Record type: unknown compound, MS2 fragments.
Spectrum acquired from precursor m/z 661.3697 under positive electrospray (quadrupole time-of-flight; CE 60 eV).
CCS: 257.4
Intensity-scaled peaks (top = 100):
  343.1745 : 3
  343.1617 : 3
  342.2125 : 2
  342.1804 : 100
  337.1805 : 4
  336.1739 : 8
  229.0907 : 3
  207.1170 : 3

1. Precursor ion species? [2M+Na]+
2. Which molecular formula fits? C17H25N3O3
3. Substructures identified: amide, alcohol, pyrazole
4. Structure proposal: CCn1cc(C2OCCCC2C(=O)N2CC(O)(C3CC3)C2)cn1
